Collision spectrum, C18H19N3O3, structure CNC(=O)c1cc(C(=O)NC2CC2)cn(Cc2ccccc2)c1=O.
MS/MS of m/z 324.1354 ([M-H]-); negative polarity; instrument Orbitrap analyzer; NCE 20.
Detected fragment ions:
strong (>30%): 241.0975 [C14H13N2O2-] 324.1341 [C18H18N3O3-]
medium (5-30%): 267.1131 [C16H15N2O2-] 233.0800 [C11H11N3O3-] 204.0410 [C9H6N3O3-] 232.0719 [C11H10N3O3-] 239.0822 [C14H11N2O2-] 295.0955 [C16H13N3O3-] 322.1185 41.9982 [CNO-] 184.0767 [C12H10NO-]
